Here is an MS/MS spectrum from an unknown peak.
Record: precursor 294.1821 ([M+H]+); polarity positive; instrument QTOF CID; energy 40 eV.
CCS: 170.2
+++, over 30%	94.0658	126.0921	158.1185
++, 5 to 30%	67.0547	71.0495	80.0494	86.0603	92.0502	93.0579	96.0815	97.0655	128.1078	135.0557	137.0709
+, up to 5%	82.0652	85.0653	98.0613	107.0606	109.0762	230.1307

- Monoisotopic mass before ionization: 293.1739
- Ion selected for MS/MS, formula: C15H24N3O3+
- Assign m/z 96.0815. C6H10N+
- Interpret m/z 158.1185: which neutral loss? C7H8N2O
- Anyone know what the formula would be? C15H23N3O3
- Structure, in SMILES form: COCC1CC(OC)CN1CC(=O)NCc1cccnc1
